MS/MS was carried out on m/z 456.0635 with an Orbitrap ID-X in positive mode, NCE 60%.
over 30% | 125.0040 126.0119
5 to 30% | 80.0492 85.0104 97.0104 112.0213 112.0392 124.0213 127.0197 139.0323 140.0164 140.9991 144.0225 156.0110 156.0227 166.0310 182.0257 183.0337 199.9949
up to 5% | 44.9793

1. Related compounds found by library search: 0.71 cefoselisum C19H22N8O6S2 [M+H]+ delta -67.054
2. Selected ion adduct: [M+H]+
3. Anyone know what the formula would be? C16H17N5O7S2
4. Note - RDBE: 11
5. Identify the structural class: Lactams / Beta lactams
6. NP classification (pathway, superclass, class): Amino acids and Peptides; β-lactams
7. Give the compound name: cefotaxime
8. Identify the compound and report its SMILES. CON=C(C(=O)NC1C(=O)N2C(C(=O)O)=C(COC(C)=O)CSC12)c1csc(N)n1
